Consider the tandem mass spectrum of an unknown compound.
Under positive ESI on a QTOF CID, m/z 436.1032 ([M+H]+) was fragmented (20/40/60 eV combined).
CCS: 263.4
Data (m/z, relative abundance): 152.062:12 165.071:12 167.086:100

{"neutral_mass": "435.0946", "formula": "C23H22BrN3O", "groups": "amide, tertiary amine, benzene ring, pyridine, piperazine, aryl bromide", "smiles": "O=C(c1cncc(Br)c1)N1CCN(C(c2ccccc2)c2ccccc2)CC1"}
